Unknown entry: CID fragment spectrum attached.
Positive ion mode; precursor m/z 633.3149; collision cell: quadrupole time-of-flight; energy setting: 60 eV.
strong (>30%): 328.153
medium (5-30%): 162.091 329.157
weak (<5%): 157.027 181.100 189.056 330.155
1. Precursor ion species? [2M+Na]+
2. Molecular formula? C17H23NO4
3. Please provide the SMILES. COC(C(=O)N1CCCCC1CCC(=O)O)c1ccccc1
